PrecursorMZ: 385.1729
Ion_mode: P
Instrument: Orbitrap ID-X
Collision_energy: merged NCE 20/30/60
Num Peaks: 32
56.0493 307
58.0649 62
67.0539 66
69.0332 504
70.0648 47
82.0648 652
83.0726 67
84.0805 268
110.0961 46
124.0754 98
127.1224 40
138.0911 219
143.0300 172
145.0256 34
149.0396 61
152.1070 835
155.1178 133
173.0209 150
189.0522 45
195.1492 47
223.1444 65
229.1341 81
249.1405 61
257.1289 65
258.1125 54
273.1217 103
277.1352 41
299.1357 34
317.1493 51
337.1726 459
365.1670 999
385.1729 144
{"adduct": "[M+H]+", "neutral_losses": "FH (hydrogen fluoride) to 365.1670", "formula": "C19H23F3N2O3", "groups": "amide, benzene ring, piperidine, trifluoromethyl", "name": "N-(1-{2-[2-(trifluoromethyl)phenoxy]propanoyl}piperidin-4-yl)cyclopropanecarboxamide", "smiles": "C1(NC(=O)C2CC2)CCN(C(=O)C(C)Oc2ccccc2C(F)(F)F)CC1"}
